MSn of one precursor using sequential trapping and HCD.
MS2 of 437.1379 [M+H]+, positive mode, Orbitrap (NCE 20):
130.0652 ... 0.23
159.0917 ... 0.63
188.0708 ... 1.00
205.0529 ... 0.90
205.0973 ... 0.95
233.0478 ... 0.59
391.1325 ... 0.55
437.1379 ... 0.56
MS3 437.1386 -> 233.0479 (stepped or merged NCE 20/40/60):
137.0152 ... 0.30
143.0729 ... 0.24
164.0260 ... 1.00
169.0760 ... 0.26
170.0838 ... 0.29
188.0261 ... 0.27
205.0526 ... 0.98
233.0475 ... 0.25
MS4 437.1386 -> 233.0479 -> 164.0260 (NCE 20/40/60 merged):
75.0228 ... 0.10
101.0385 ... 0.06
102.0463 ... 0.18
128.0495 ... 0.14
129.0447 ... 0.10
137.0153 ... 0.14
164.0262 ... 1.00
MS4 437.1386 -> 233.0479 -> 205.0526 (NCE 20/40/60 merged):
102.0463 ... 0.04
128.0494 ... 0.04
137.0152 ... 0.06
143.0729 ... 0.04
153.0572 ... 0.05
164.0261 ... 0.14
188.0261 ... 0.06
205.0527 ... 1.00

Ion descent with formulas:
C23H22ClN4O3+ -(C11H12N2O2)-> C12H10ClN2O+ -(CO)-> C11H10ClN2+
- Elemental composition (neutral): C23H21ClN4O3
- In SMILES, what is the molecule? Cc1[nH]nc(-c2ccc(Cl)cc2)c1CC(=O)NC(Cc1c[nH]c2ccccc12)C(=O)O
